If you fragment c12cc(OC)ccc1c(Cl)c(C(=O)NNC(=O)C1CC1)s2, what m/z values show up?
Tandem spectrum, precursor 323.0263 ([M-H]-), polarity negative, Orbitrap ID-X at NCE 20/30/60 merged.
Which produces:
m (5 to 30%): 181.9584 [C8H3ClOS-] / 323.0242 [C14H12ClN2O3S-] | s (over 30%): 41.9979 [CNO-] / 125.0346 [C5H5N2O2-]
